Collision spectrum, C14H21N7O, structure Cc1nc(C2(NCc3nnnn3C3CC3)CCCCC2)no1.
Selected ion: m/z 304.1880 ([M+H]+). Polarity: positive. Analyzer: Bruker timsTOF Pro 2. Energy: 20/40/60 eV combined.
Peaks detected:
[79.054,31]
[81.070,71]
[110.097,100]
[123.092,100]
[140.094,28]
[165.103,62]
[194.129,34]
[220.156,43]
